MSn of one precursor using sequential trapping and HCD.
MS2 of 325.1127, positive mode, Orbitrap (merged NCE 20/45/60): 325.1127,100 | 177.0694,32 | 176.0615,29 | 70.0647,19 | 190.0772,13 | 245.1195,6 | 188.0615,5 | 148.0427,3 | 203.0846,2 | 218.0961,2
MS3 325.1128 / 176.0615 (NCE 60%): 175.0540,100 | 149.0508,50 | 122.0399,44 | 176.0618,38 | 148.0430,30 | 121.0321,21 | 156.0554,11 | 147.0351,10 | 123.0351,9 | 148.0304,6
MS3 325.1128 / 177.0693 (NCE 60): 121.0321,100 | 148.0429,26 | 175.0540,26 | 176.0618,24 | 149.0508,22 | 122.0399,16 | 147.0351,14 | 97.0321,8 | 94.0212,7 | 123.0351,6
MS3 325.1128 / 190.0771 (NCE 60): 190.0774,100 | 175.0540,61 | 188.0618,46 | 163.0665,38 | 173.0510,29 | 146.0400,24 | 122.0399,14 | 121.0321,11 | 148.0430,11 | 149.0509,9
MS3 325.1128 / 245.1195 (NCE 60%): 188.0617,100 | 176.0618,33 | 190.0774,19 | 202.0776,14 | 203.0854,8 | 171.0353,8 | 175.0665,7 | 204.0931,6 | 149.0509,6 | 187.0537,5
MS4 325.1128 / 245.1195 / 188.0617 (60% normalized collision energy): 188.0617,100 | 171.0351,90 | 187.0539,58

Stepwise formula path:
C14H18FN4O2S+, minus C5H11NO2S gives C9H7FN3+
C14H18FN4O2S+, minus C8H5FN2 gives C6H13N2O2S+
C14H18FN4O2S+, minus C4H9NO2S gives C10H9FN3+
C14H18FN4O2S+, minus CH4O2S gives C13H14FN4+, minus C3H7N gives C10H7FN3+
{"adduct": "[M+H]+", "formula": "C14H17FN4O2S", "smiles": "CN(C1CCN(c2ncnc3ccc(F)cc23)C1)S(C)(=O)=O"}
